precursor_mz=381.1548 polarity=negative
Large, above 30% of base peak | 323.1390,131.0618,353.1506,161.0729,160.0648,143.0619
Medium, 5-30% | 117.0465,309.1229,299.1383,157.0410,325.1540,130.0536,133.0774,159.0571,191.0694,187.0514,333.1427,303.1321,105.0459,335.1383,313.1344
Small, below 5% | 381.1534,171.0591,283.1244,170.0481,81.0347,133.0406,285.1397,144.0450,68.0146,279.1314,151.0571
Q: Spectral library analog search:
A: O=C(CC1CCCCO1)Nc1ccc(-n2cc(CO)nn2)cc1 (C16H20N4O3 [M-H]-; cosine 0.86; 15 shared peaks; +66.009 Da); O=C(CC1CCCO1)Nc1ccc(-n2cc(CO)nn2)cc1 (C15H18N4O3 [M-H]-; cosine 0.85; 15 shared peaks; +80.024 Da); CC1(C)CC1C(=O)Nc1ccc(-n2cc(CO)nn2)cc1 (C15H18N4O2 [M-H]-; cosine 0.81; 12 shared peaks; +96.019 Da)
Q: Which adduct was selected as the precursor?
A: [M-H]-
Q: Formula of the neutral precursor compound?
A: C18H21F3N4O2
Q: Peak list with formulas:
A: 191.0694 C9H10F3O-, 157.0410 C9H5N2O-, 143.0619 C9H7N2-
Q: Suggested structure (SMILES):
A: O=C(CC1CCC(C(F)(F)F)CC1)Nc1ccc(-n2cc(CO)nn2)cc1
Q: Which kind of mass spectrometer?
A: Bruker timsTOF Pro 2
Q: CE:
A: 40 eV
Q: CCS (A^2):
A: 198.8
